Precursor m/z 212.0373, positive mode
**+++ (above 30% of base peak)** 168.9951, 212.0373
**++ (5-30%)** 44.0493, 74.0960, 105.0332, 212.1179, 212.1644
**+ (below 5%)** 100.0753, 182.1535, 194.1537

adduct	[M+H-H2O]+
neutral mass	229.0409
formula	C9H11NO4S
precursor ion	C9H10NO3S+
fragments	168.9951 C7H5O3S+; 105.0332 C7H5O+; 44.0493 C2H6N+
diagnostic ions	105.0332 = benzoyl
rdbe	5
smiles	CN(C)S(=O)(=O)c1ccccc1C(=O)O
instrument	Orbitrap ID-X
collision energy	20% (normalized)
